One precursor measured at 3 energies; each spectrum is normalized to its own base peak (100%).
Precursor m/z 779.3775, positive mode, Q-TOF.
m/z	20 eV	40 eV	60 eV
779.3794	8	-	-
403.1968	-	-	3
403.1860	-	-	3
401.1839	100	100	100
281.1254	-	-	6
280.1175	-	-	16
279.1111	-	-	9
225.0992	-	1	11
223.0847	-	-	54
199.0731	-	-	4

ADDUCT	[2M+Na]+
FRAGMENTS	401.1839 C23H26N2NaO3+, 225.0992 C12H14N2NaO+, 223.0847 C12H12N2NaO+
FORMULA	C23H26N2O3
SMILES	Cc1cccc(OC(C)C(=O)N2CCCC(c3nc4ccccc4o3)C2)c1C
